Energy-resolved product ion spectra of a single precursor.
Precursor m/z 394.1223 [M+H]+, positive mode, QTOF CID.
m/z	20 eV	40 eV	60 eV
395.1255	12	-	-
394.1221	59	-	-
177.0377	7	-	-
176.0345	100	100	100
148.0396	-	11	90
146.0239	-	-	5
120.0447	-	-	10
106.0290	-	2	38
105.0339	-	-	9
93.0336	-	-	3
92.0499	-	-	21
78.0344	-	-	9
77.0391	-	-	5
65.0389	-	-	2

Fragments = 176.0345 C9H6NO3+; 148.0396 C8H6NO2+; 120.0447 C7H6NO+; 106.0290 C6H4NO+; 92.0499 C6H6N+
Formula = C21H19N3O3S
Smiles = O=C1COc2ccc(C(=O)N3CCC(c4nc5ccccc5s4)CC3)cc2N1
